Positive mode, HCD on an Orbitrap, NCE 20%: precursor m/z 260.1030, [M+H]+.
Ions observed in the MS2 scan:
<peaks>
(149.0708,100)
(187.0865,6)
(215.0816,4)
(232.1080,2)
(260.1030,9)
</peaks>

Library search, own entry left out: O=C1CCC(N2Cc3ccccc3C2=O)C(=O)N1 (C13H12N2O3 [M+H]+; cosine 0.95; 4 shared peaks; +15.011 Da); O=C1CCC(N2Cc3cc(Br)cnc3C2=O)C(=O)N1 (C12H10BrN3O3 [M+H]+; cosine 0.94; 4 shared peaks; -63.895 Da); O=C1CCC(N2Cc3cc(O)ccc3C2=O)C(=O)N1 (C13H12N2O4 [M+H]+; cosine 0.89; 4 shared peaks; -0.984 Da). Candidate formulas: C13H13N3O3 (+0.1 ppm), C6H19ClN5O2P (-3.0 ppm), C8H14ClN7O (+3.4 ppm), C7H19Cl2N5O (-3.6 ppm), C7H14N7O2P (+4.1 ppm); 10 CHNOPSFCl formulas within 5 ppm. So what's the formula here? C13H13N3O3. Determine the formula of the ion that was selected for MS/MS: C13H14N3O3+. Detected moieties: lactam, imide, aniline nitrogen, benzene ring. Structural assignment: Nc1ccc2c(c1)C(=O)N(C1CCC(=O)NC1=O)C2.
